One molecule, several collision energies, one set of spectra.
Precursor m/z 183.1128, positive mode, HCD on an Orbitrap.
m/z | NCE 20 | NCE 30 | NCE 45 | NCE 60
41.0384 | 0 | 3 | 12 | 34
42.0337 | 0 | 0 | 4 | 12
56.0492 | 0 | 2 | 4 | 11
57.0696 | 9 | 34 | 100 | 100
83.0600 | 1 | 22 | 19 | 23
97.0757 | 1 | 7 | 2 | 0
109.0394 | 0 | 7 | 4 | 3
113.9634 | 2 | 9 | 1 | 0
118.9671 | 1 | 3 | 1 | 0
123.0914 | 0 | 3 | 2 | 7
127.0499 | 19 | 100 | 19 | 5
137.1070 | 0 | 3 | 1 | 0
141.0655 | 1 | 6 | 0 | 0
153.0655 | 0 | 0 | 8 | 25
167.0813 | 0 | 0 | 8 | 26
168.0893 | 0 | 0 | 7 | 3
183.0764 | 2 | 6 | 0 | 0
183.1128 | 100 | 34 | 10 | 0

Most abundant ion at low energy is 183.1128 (C9H15N2O2+); at high energy it is 57.0696 (C4H9+).
Which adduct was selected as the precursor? [M+H]+. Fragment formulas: 167.0813 C8H11N2O2+, 153.0655 C7H9N2O2+, 127.0499 C5H7N2O2+, 83.0600 C4H7N2+, 57.0696 C4H9+, 41.0384 C3H5+. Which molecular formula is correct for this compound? C9H14N2O2. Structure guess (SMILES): O=C(O)c1cc(C(C)(C)C)nn1C.
